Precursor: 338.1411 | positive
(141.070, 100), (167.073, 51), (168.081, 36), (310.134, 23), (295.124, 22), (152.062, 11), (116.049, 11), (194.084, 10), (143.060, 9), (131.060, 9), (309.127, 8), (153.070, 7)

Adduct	[M+H]+
Formula	C21H15N5
Smiles	c1ccc(-c2ccc(-n3nnnc3-c3c[nH]c4ccccc34)cc2)cc1
Instrument	Orbitrap ID-X
Collision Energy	60% (normalized)
